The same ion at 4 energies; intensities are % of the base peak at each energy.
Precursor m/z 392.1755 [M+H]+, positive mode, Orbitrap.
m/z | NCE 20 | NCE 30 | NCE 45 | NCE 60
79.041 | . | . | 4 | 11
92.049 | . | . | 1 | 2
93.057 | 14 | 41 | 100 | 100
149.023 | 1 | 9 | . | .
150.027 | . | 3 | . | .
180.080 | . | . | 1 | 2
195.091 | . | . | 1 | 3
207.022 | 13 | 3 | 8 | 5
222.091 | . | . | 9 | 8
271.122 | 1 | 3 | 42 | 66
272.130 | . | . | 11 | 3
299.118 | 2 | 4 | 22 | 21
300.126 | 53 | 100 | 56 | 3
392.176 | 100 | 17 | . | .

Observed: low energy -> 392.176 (C26H22N3O+) base peak; high energy -> 93.057 (C6H7N+) base peak.
- Note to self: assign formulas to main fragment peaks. 300.126 C20H16N2O+, 299.118 C20H15N2O+, 272.130 C19H16N2+, 271.122 C19H15N2+, 93.057 C6H7N+, 79.041 C5H5N+
- Neutral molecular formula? C26H21N3O
- So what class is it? Organoheterocyclic compounds / Indoles and derivatives
- Structure, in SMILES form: O=C1N(c2ccccc2)c2ccccc2C1(Cc1ccncc1)Cc1ccncc1
- What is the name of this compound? Linopirdine
